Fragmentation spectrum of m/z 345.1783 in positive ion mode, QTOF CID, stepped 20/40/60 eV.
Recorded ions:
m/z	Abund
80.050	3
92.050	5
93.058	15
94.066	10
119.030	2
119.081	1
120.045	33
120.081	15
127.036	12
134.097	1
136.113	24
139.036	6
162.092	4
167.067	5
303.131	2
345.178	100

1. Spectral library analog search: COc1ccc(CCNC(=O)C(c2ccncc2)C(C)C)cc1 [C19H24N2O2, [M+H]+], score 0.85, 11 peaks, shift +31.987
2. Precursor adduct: [M+H]+
3. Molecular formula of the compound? C20H22F2N2O
4. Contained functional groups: amide, benzene ring, pyridine, aryl fluoride
5. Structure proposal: CC(C)C(C(=O)NCC1(c2ccc(F)cc2F)CC1)c1ccncc1
